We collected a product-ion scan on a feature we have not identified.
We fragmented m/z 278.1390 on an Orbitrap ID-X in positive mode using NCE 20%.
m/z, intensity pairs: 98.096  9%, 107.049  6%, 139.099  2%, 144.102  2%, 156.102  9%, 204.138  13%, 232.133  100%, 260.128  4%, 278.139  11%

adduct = [M+H]+
formula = C15H19NO4
smiles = CC1CCCN(C(=O)COc2ccccc2)C1C(=O)O
name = 3-methyl-1-(2-phenoxyacetyl)piperidine-2-carboxylic acid
